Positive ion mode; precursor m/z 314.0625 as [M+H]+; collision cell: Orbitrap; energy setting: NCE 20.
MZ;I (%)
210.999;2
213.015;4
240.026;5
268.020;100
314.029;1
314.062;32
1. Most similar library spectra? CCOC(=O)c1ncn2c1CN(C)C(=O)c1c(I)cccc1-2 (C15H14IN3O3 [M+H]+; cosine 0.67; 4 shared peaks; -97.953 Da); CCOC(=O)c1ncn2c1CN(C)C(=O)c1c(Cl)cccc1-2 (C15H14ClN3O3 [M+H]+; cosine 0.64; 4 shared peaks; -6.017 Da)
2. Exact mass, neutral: 313.0555
3. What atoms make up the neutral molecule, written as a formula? C12H15N3O3S2
4. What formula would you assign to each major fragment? 268.020 C10H10N3O2S2+, 240.026 C9H10N3OS2+, 213.015 C8H9N2OS2+
5. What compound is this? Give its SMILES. CCOC(=O)CSc1nc2sc(C)c(C)c2c(=O)n1N
